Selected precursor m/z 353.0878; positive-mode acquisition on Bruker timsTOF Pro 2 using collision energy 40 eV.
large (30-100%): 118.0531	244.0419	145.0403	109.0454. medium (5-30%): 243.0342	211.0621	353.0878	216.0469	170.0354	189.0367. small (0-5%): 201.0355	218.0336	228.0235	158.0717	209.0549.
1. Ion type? [M+H]+
2. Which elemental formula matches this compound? C18H13FN4OS
3. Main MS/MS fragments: 244.0419 C11H8N4OS+, 243.0342 C11H7N4OS+, 145.0403 C8H5N2O+, 118.0531 C7H6N2+, 109.0454 C7H6F+
4. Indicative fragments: 109.0454 = fluorobenzyl
5. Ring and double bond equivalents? 14
6. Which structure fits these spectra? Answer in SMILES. c1(C(=O)N=c2sccn2Cc2ccccc2F)c[nH]c2ncccc12
